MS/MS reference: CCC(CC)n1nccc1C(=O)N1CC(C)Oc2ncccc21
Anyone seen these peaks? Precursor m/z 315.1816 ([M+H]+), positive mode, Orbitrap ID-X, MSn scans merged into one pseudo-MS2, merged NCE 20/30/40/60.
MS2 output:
95.0239 100
111.0553 7
113.0344 41
151.0866 7
165.1023 59
205.1338 7
245.1037 7
315.1819 36
